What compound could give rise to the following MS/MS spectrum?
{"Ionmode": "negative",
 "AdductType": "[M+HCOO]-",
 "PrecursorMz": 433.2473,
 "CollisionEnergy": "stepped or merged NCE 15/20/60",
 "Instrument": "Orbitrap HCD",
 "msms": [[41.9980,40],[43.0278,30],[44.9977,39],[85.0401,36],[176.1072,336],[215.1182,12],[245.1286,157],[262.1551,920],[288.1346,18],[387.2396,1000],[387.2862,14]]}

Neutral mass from [M+HCOO]-: 433.2473 - 44.9982 = 388.2491 Da.
Of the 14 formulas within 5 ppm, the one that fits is C21H32N4O3 (+4.3 ppm, RDBE 8).
Observed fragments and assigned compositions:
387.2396 C21H31N4O3-, loss of formic acid from the adduct (CH2O2)
262.1551 C14H20N3O2-, loss of C8H13NO3
245.1286 C14H17N2O2-, loss of C8H16N2O3
176.1072 C11H14NO-, loss of C11H19N3O4
85.0401 C3H5N2O-, loss of C19H28N2O4
41.9980 CNO-, loss of C21H33N3O4; cyanate
We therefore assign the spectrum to CC(C)(C)C(=O)Nc1ccc(C(=O)NCCNC(=O)NC2CCCCC2)cc1, a compound of formula C21H32N4O3.
